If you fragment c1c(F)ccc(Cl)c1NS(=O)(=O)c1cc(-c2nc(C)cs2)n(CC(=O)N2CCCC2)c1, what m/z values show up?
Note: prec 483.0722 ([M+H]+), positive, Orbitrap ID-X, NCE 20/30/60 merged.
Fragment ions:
above 30% of base peak: 176.040, 411.998
5-30%: 179.027, 193.043, 204.035, 274.101, 356.073, 384.004
